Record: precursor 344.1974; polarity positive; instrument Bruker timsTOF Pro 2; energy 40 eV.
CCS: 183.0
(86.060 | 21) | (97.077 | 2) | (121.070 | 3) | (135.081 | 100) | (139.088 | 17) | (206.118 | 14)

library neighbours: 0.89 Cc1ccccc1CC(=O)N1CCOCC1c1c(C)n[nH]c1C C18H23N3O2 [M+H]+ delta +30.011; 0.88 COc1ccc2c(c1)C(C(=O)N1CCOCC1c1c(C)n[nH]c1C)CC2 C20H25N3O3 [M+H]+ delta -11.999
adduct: [M+H]+
candidate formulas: C19H25N3O3 (+1.5 ppm), C12H22FN9O2 (+6.0 ppm), C19H28ClF2N (+6.7 ppm), C15H31ClFNO4 (-7.1 ppm); 39 CHNOPSFCl formulas within 10 ppm
formula: C19H25N3O3
smiles: Cc1[nH]nc(C)c1C1COCCN1C(=O)Cc1ccc(OC)cc1C
